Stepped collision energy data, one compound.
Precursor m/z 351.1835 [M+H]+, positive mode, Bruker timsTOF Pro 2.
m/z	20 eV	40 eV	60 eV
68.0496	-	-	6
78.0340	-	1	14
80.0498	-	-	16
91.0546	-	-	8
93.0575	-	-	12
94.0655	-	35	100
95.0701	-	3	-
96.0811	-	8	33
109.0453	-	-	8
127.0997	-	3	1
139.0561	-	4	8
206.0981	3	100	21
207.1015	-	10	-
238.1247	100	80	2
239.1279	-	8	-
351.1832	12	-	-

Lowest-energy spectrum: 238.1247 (C13H17FNO2+) on top. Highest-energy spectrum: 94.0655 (C6H8N+) on top.
Fragments	238.1247 C13H17FNO2+, 206.0981 C12H13FNO+, 96.0811 C6H10N+, 94.0655 C6H8N+, 80.0498 C5H6N+, 78.0340 C5H4N+
Formula	C17H23FN4O3
Smiles	CCn1c(C2CC(OC)CN2CCOc2ccccc2F)n[nH]c1=O
Name	4-ethyl-3-[(2S,4S)-1-[2-(2-fluorophenoxy)ethyl]-4-methoxypyrrolidin-2-yl]-4,5-dihydro-1H-1,2,4-triazol-5-one
